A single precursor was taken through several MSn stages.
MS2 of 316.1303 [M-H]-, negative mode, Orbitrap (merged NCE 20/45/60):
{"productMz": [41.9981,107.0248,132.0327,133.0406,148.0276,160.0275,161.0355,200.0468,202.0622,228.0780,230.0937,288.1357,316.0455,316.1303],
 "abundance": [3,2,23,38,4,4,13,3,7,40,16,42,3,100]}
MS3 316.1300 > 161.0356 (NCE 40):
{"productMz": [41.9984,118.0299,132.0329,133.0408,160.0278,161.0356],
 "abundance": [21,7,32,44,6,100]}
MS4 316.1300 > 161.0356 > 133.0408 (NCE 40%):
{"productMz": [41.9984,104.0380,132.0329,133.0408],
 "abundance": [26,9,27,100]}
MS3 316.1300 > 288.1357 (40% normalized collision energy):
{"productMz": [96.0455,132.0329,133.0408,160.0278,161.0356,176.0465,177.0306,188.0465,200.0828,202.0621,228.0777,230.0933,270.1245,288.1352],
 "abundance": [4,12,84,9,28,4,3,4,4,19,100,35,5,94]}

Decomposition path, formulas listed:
C16H18N3O4- -(C8H13NO2)-> C8H5N2O2- -(CO)-> C7H5N2O-
C16H18N3O4- -(CO)-> C15H18N3O3-
1. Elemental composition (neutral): C16H19N3O4
2. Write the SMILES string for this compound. CC(C)(O)C1CCCN1C(=O)c1ccc2[nH]c(=O)c(=O)[nH]c2c1
